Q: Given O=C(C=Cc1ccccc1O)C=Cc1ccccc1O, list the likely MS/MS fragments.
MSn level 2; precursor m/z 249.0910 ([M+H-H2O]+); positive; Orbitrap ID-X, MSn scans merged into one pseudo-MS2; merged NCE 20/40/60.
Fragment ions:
51.023	32
77.039	28
95.049	45
102.046	8
103.054	76
131.049	100
152.062	8
178.078	27
202.078	36
203.086	7
249.091	74
